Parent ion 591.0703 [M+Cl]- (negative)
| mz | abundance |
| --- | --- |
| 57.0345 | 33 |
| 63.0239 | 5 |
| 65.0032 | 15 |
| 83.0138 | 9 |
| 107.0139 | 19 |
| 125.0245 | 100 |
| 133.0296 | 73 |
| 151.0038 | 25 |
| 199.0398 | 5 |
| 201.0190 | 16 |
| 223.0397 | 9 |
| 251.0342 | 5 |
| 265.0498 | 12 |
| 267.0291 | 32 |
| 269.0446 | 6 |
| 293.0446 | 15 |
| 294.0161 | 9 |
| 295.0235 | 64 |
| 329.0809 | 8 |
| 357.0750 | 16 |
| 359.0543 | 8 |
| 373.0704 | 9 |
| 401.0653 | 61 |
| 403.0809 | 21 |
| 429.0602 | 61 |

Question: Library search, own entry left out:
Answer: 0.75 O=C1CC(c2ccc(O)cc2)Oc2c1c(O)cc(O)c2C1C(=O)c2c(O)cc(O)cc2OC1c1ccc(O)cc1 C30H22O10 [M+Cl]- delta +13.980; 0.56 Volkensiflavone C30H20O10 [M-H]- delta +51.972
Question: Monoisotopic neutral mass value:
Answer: 556.1006
Question: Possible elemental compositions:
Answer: C31H25Cl2F3S (+0.5 ppm), C30H20O11 (+0.6 ppm), C17H31Cl2FN4O7S2 (+2.5 ppm), C16H22F5N4O10P (+2.7 ppm), C31H19ClF6O (-3.5 ppm); 404 CHNOPSFCl formulas within 5 ppm
Question: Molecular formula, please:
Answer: C30H20O11
Question: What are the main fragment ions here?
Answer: 293.0446 C17H9O5-; 267.0291 C15H7O5-; 265.0498 C16H9O4-; 201.0190 C11H5O4-; 151.0038 C7H3O4-; 133.0296 C8H5O2-; 125.0245 C6H5O3-; 107.0139 C6H3O2-
Question: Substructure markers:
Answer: 151.0038 = flavonoid A-ring RDA ion (1,3A-)
Question: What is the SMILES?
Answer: O=C1c2c(O)cc(O)cc2OC(c2ccc(O)c(O)c2)C1c1c(O)cc(O)c2c(=O)cc(-c3ccc(O)cc3)oc12
Question: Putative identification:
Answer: 3'-Hydroxy-Volkensiflavon
Question: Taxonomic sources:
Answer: Garcinia nervosa
Question: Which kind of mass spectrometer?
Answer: Orbitrap ID-X
Question: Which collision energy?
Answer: 60% (normalized)
